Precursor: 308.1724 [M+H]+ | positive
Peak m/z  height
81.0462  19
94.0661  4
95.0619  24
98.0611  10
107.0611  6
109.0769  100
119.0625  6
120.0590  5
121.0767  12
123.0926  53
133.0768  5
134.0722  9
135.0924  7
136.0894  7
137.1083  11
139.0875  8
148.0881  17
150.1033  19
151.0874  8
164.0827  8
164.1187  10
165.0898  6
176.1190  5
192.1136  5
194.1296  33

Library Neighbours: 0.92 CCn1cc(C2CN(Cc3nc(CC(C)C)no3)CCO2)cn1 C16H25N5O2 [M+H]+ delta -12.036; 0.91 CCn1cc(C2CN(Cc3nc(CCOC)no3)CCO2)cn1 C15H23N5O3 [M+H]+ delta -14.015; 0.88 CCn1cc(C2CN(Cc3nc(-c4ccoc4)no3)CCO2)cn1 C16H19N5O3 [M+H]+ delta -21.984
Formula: C14H21N5O3
Fragments: 194.1296 C10H16N3O+; 150.1033 C8H12N3+; 123.0926 C7H11N2+; 109.0769 C6H9N2+; 95.0619 C5H7N2+
Smiles: CCn1cc(C2CN(Cc3nc(COC)no3)CCO2)cn1
Instrument: Bruker timsTOF Pro 2
Collision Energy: 40 eV
Ccs: 166.9
